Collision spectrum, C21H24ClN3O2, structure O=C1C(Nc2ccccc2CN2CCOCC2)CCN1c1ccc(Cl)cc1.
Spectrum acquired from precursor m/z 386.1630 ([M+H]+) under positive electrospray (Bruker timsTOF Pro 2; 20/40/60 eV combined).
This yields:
> 30 %: 299.096 [C17H16ClN2O+] | 5–30 %: 117.060 [C8H7N+], 132.082 [C9H10N+], 140.027 [C7H7ClN+], 144.082 [C10H10N+], 192.022 [C10H7ClNO+], 386.164 [C21H25ClN3O2+] | ≤ 5 %: 91.055 [C7H7+], 115.055 [C9H7+], 130.066 [C9H8N+], 131.074 [C9H9N+], 154.043 [C8H9ClN+], 271.101 [C16H16ClN2+]
Collision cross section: 190.3
